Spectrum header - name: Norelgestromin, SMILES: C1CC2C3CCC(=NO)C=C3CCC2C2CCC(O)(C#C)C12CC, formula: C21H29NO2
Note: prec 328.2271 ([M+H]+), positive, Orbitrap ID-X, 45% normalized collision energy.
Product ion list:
mz  Relative
328.227  54
260.201  25
145.101  16
143.085  15
133.101  11
131.085  21
124.075  100
119.085  16
117.069  15
107.085  11
105.069  20
98.060  49
93.069  16
91.054  24
81.069  12
79.054  15
